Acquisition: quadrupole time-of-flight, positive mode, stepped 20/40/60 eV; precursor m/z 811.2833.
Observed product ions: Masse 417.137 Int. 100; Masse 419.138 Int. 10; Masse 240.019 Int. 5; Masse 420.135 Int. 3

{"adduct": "[2M+Na]+", "formula": "C21H22N4O2S", "precursor_ion": "C42H44N8NaO4S2+", "smiles": "COc1ccc(C2CCCN2C(=O)NCc2nnc(-c3ccccc3)s2)cc1"}
